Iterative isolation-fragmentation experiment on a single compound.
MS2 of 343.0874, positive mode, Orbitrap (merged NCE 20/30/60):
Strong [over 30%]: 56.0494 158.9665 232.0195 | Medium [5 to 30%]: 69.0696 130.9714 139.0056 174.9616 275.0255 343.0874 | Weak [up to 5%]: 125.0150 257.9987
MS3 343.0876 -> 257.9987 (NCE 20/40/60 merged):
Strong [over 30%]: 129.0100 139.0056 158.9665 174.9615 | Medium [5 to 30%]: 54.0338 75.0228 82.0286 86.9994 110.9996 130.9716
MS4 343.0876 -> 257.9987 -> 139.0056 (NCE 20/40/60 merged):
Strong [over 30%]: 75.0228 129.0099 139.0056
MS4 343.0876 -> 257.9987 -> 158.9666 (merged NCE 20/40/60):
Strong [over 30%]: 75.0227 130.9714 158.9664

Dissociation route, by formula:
C15H20ClN2O3S+ -(C5H11N)-> C10H9ClNO3S+ -(C4H5NO2)-> C6H4ClOS+
Adduct	[M+H]+
Formula	C15H19ClN2O3S
Smiles	O=C(NC1CCCC1)N1CC(S(=O)(=O)c2ccc(Cl)cc2)C1
